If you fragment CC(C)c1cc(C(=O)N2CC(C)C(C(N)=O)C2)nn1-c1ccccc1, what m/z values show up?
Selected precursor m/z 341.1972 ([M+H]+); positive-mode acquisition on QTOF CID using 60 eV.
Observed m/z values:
|| mz || height % || ion ||
|| 213.103 || 100.0 || C13H13N2O+ ||
|| 143.063 || 48.2 || C9H7N2+ ||
|| 116.051 || 46.3 ||  ||
|| 155.061 || 29.3 || C10H7N2+ ||
|| 169.077 || 24.9 || C11H9N2+ ||
|| 77.039 || 17.1 || C6H5+ ||
|| 104.050 || 13.5 ||  ||
|| 197.072 || 13.2 || C12H9N2O+ ||
